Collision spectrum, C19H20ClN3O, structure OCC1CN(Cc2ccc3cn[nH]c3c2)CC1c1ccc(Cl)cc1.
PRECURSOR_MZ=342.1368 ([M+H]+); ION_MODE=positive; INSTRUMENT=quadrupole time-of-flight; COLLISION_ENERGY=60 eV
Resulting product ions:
intense, >30%: m/z 77.038, 131.061
moderate, 5-30%: m/z 103.055, 104.050
faint, <5%: m/z 102.047
Ion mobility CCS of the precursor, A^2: 187.0
